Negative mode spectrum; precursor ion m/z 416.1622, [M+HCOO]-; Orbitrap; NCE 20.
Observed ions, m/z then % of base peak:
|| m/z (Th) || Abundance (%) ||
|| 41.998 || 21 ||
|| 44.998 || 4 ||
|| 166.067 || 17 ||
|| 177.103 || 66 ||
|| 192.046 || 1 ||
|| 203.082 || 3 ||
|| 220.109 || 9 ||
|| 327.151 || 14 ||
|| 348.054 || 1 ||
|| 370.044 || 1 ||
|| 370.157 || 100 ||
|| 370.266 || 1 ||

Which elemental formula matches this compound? C20H22FN3O3. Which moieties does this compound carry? amide; urea; benzene ring; aryl fluoride. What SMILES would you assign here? CC(=O)Nc1c(C)cc(NC(=O)NC2COc3ccc(F)cc3C2)cc1C.
